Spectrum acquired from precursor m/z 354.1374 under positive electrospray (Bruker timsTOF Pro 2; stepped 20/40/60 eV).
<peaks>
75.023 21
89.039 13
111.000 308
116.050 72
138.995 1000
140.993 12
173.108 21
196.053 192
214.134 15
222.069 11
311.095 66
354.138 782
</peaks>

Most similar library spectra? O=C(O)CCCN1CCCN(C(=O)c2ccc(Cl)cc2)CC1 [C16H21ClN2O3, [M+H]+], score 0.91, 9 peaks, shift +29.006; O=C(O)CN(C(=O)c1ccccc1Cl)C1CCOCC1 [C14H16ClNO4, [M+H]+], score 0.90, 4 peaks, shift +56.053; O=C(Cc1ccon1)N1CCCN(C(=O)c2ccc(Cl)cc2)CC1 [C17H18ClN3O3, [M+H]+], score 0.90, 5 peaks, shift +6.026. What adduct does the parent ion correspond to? [M+H]+. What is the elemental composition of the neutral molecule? C20H20ClN3O. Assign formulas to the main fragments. 196.053 C10H11ClNO+, 138.995 C7H4ClO+, 111.000 C6H4Cl+. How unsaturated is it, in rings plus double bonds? 12. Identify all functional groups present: amide, tertiary amine, nitrile, benzene ring, aryl chloride. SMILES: N#Cc1ccc(CN2CCCN(C(=O)c3ccccc3Cl)CC2)cc1.
